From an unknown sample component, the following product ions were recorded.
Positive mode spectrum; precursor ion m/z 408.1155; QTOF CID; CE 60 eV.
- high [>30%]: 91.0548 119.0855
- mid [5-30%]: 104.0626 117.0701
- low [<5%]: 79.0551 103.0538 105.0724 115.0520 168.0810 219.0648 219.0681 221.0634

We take [M+Na]+, so the intact neutral weighs 408.1155 - 22.9892 = 385.1263 Da.
formula_candidates=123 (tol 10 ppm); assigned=C20H20FN3O2S; error=+0.7 ppm; rdbe=12
Reading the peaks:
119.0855 C9H11+, loss of C11H9FN3NaO2S
117.0701 C9H9+, loss of C11H11FN3NaO2S
103.0538 C8H7+, loss of C12H13FN3NaO2S
91.0548 C7H7+, loss of C13H13FN3NaO2S; benzyl/tropylium
Fragment-to-structure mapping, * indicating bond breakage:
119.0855 *Cc1cc(C)ccc1C
117.0701 *Cc1cc(C)ccc1C
103.0538 *c1cc(C)ccc1C
So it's Cc1ccc(C)c(CS(=O)(=O)c2nnc(-c3ccccc3F)n2C2CC2)c1, which fits C20H20FN3O2S.
